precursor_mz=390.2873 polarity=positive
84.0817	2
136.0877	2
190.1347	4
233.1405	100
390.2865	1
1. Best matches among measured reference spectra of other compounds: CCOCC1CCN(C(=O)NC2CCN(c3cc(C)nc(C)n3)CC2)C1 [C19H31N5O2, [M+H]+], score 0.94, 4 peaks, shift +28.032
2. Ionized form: [M+H]+
3. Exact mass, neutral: 389.2791
4. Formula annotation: C21H35N5O2
5. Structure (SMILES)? Cc1cc(N2CCC(NC(=O)N3CCC(OCC(C)C)CC3)CC2)nc(C)n1
6. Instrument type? Bruker timsTOF Pro 2
7. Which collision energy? 40 eV
8. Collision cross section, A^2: 212.3
